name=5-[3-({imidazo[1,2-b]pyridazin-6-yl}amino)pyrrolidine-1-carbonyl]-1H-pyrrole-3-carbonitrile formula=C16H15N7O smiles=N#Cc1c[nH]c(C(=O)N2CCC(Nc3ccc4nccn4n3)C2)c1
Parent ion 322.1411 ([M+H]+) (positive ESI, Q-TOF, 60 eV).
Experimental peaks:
ion 204.1249: 17
ion 176.0944: 16
ion 175.0982: 21
ion 161.0827: 29
ion 136.0748: 10
ion 135.0669: 100
ion 120.0562: 66
Ion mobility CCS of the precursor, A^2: 172.0
